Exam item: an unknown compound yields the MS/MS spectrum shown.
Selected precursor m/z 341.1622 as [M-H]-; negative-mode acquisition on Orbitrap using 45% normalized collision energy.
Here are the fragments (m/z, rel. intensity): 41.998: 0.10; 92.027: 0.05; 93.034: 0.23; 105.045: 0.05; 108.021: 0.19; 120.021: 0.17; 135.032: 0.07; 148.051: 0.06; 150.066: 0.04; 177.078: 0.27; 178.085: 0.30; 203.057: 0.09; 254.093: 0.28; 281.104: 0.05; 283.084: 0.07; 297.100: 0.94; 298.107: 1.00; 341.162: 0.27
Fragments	298.107 C15H14N4O3-; 297.100 C15H13N4O3-; 254.093 C14H12N3O2-; 178.085 C8H10N4O-; 177.078 C8H9N4O-
Diagnostic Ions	41.998 = cyanate
Formula	C18H22N4O3
Smiles	CC(C)Oc1ccc(C(=O)Nc2nn(C)c3c2C(C)CC(=O)N3)cc1
